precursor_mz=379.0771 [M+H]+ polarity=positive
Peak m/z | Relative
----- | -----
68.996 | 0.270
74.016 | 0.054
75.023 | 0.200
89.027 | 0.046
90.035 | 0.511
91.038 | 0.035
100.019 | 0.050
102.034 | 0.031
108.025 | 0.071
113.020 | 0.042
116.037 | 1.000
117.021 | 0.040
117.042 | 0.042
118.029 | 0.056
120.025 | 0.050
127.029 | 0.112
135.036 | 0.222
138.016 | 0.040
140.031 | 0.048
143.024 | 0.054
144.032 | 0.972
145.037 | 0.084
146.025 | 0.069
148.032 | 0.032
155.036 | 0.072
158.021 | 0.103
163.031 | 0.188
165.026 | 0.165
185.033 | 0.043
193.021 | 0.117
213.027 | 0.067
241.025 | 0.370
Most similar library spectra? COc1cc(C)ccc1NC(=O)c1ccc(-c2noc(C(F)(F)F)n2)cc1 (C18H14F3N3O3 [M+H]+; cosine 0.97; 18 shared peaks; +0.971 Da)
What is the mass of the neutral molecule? 378.0688
Elemental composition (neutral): C15H9F3N6O3
What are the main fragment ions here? 213.027 C9H4F3N2O+, 185.033 C8H4F3N2+, 165.026 C8H3F2N2+, 143.024 C8H3N2O+, 127.029 C8H3N2+, 75.023 C6H3+, 68.996 CF3+
Q: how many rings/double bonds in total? 13
Structure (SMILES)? Cc1nc(Cc2noc(-c3ccc(-c4noc(C(F)(F)F)n4)cc3)n2)no1
Instrument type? Bruker timsTOF Pro 2
Energy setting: 60 eV
Collision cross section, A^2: 186.5
